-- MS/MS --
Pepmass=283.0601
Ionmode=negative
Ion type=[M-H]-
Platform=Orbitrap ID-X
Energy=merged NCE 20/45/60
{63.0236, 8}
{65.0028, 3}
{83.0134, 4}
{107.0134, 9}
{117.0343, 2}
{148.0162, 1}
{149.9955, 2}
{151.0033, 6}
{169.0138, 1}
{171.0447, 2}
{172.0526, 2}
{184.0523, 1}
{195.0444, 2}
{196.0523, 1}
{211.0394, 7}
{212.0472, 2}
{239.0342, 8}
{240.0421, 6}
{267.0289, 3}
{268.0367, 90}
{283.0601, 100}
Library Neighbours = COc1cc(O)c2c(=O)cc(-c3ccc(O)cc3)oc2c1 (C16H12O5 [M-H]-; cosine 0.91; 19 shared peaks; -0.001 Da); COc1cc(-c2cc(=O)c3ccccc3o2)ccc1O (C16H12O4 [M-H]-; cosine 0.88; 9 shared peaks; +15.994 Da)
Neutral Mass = 284.0685
Formula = C16H12O5
Fragments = 268.0367 C15H8O5-, 239.0342 C14H7O4-, 63.0236 C5H3-
Name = acacetin
Smiles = COc1ccc(-c2cc(=O)c3c(O)cc(O)cc3o2)cc1
Reported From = Ginkgo biloba, Carthamus tinctorius, Volkameria inermis and others
